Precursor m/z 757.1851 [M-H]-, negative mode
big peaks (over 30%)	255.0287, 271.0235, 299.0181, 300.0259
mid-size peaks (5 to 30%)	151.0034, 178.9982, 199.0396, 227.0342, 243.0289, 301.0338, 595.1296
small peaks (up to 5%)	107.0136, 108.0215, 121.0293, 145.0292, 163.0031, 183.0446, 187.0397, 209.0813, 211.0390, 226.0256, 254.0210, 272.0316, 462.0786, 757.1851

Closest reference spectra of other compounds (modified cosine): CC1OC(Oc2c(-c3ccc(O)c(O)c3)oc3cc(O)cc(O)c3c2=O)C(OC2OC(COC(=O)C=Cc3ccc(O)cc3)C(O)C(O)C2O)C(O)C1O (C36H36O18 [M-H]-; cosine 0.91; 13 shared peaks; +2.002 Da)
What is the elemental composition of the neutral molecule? C32H38O21
Major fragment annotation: 300.0259 C15H8O7-; 271.0235 C14H7O6-; 255.0287 C14H7O5-
Product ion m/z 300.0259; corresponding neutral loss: C17H29O14
Any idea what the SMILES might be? O=c1c(OC2OC(CO)C(O)C(OC3OC(CO)C(O)C(O)C3OC3OCC(O)C(O)C3O)C2O)c(-c2ccc(O)c(O)c2)oc2cc(O)cc(O)c12
Which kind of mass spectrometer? Orbitrap ID-X
Collision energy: merged NCE 20/30/60
